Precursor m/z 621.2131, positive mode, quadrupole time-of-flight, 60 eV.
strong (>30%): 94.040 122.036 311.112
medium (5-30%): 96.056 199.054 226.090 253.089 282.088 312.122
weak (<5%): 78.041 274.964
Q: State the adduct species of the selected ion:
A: [2M+H]+
Q: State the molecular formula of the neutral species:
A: C14H13F3N4O
Q: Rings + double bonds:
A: 9
Q: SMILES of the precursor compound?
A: Nc1nccnc1C(=O)Nc1ccccc1CCC(F)(F)F
